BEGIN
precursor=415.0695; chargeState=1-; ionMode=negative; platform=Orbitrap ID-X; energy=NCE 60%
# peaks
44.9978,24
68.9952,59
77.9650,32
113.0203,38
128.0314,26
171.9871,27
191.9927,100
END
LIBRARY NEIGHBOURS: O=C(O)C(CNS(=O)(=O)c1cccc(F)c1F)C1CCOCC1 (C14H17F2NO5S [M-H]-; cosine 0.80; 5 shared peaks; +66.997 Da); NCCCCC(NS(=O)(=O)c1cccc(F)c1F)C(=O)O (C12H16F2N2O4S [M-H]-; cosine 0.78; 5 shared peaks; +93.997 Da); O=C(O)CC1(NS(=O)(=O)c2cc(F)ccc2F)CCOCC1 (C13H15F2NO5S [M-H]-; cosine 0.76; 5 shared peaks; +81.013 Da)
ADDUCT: [M+Cl]-
FORMULA: C18H18F2N2O3S
PRECURSOR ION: C18H18ClF2N2O3S-
GROUPS: amide, sulfonamide, benzene ring, piperidine, aryl fluoride
SMILES: O=C(Nc1ccccc1)C1CCN(S(=O)(=O)c2cccc(F)c2F)CC1
